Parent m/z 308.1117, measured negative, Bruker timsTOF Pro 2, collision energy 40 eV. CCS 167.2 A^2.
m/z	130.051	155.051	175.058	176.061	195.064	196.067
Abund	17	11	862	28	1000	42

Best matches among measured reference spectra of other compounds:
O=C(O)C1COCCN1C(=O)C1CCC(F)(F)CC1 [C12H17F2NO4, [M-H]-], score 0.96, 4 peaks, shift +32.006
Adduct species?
[M-H]-
Write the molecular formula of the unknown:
C13H18F3NO4
Molecular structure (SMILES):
O=C(O)C1COCCN1C(=O)C1CCCC(C(F)(F)F)C1
